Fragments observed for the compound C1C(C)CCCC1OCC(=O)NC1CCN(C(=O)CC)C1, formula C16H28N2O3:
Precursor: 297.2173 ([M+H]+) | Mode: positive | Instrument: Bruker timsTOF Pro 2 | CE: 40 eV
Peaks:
| m/z | RA | Annotation |
| :-: | :-: | :-: |
| 145.0983 | 1.00 | C6H13N2O2+ |
| 70.0657 | 0.20 | C4H8N+ |
| 87.0920 | 0.14 | C4H11N2+ |
| 97.0770 | 0.08 | C5H9N2+ |
| 97.1024 | 0.07 | C7H13+ |
| 128.0711 | 0.06 | C6H10NO2+ |
| 99.0564 | 0.06 |  |
| 127.0872 | 0.04 | C6H11N2O+ |
| 143.1190 | 0.02 | C7H15N2O+ |
Collision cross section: 182.2
